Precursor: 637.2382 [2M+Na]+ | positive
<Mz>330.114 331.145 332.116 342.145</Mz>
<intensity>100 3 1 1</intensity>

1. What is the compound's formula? C16H21NO3S
2. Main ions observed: 330.114 C16H21NNaO3S+
3. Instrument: Bruker timsTOF Pro 2
4. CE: 20 eV
5. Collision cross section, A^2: 251.8
